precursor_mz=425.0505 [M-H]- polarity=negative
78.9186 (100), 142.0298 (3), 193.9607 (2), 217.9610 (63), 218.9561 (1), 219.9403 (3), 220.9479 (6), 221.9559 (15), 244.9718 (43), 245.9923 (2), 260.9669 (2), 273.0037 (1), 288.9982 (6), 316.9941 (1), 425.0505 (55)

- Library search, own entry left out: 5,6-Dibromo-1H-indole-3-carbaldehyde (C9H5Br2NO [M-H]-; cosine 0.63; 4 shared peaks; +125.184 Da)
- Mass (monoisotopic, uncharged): 426.0579
- Write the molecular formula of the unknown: C21H19BrN2O3
- The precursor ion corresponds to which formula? C21H18BrN2O3-
- What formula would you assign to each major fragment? 244.9718 C11H6BrN2-, 221.9559 C9H5BrNO-, 220.9479 C9H4BrNO-, 217.9610 C10H5BrN-, 78.9186 Br-
- Is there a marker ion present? 78.9186 = bromide
- Canonical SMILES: O=C(c1c[nH]c2ccc(Br)cc12)C1CCCN1C(=O)OCc1ccccc1
- MS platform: Orbitrap ID-X, MSn scans merged into one pseudo-MS2
- Which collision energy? merged NCE 20/40/60
